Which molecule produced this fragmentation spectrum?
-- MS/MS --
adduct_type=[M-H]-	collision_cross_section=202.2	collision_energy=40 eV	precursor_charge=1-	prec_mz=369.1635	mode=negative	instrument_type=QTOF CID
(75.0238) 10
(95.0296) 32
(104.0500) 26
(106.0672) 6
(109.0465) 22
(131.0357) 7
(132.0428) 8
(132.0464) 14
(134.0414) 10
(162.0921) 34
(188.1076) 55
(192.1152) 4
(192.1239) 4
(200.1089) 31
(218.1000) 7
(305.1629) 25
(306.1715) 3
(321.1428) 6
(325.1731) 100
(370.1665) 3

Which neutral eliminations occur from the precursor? CO2 (carbon dioxide) to 325.1731
Q: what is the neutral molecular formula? C21H23FN2O3
Annotated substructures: carboxylic acid, amide, tertiary amine, benzene ring, piperidine, aryl fluoride
Write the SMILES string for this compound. O=C(O)c1ccc(CNC(=O)C2CCCN(Cc3cccc(F)c3)C2)cc1
